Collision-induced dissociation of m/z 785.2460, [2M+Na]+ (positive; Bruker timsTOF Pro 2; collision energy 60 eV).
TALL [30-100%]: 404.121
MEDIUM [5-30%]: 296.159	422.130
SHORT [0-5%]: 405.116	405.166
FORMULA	C18H18F3N3O3
RDBE	10
